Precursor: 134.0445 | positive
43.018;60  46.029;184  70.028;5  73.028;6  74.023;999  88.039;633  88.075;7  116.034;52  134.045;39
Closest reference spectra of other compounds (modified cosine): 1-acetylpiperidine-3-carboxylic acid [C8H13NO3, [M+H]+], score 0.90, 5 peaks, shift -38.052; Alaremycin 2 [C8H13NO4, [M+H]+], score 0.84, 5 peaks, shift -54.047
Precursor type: [M+H]+
Best-fit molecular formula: C4H7NO4
Precursor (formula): C4H8NO4+
Interpreted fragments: 116.034 C4H6NO3+, 88.039 C3H6NO2+, 74.023 C2H4NO2+, 46.029 CH4NO+, 43.018 C2H3O+
What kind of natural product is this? Amino acids and Peptides; Small peptides; Aminoacids
Contained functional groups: carboxylic acid; primary amine
Suggested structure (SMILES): NC(CC(=O)O)C(=O)O
Proper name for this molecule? L-aspartic acid
Which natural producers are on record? Caenorhabditis elegans, Homo sapiens, Escherichia coli, Chondria armata, among others
MS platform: Orbitrap ID-X
CE: NCE 20
